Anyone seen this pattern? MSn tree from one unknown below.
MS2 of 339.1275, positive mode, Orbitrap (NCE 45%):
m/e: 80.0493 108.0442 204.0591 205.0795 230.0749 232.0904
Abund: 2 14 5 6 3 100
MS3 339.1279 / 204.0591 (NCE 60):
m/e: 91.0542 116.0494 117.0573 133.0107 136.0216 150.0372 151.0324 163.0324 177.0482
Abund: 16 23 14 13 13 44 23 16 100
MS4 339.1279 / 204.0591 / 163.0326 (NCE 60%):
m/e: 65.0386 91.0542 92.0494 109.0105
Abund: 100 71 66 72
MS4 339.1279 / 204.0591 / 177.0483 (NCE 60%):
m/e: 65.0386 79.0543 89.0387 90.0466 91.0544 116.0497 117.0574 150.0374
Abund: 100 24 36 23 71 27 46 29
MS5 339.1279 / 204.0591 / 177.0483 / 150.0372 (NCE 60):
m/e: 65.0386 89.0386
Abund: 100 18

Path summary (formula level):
C18H19N4OS+, minus C8H9NO gives C10H10N3S+, minus C2H3N gives C8H7N2S+
C18H19N4OS+, minus C8H9NO gives C10H10N3S+, minus CHN gives C9H9N2S+, minus CHN gives C8H8NS+
- Which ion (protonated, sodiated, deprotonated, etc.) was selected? [M+H]+
- Empirical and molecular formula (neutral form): C18H18N4OS
- SMILES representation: C1CCCc2sc3ncnc(N4CCOc5ncccc5C4)c3c21
